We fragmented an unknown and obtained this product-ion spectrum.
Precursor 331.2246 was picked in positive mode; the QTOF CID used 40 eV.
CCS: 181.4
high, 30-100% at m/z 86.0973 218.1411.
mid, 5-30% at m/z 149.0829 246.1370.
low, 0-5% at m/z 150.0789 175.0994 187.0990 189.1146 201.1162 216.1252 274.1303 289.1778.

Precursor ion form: [M+H]+
Neutral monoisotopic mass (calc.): 330.2168
Annotated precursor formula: C17H27N6O+
What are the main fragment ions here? 289.1778 C14H21N6O+; 246.1370 C12H16N5O+; 218.1411 C11H16N5+; 189.1146 C10H13N4+; 149.0829 C7H9N4+; 86.0973 C5H12N+
Q: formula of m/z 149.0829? C7H9N4+
Name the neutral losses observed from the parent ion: C3H6 (propene) to 289.1778
Which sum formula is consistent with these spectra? C17H26N6O
Total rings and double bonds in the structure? 8
Present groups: amide, tertiary amine, aniline nitrogen, pyrrolidine, imidazole
Compound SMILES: CN(CC(=O)N1CCC(Nc2ccc3nc(C)cn3n2)C1)C(C)C
